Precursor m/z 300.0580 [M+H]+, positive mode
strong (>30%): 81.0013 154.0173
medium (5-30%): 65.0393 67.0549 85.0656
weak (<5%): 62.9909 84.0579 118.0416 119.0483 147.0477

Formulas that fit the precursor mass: C12H14ClN3O2S (+4.0 ppm), C10H16ClFNO4P (+5.9 ppm), C8H18N3O3PS2 (-6.7 ppm), C10H13F3NO4P (-9.0 ppm); 57 CHNOPSFCl formulas within 10 ppm
What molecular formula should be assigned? C12H14ClN3O2S
Annotate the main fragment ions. 154.0173 C6H5ClN3+; 81.0013 CH5O2S+; 67.0549 C5H7+
Q: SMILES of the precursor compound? CC(Nc1ncc(C#N)cc1Cl)C1(S(C)(=O)=O)CC1
Which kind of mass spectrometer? Bruker timsTOF Pro 2
Collision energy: 40 eV
